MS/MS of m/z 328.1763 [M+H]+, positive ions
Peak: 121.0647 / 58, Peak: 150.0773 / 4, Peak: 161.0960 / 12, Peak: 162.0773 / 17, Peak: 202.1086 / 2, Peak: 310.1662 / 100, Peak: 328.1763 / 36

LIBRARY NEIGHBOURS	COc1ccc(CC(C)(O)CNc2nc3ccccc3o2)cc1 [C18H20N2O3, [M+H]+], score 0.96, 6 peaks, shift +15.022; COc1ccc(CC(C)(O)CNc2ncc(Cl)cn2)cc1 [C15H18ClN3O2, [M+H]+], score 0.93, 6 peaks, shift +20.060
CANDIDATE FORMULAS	C17H21N5O2 (-1.5 ppm), C9H23ClFN9O (-2.4 ppm), C14H27F2NO3S (+3.2 ppm); 14 CHNOPSFCl formulas within 5 ppm
FORMULA	C17H21N5O2
RDBE	10
GROUPS	alcohol; methoxy; benzene ring; imidazole; pyrimidine
SMILES	COc1ccc(CC(C)(O)CNc2ncnc3c2ncn3C)cc1
INSTRUMENT	Orbitrap ID-X
COLLISION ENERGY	NCE 20%
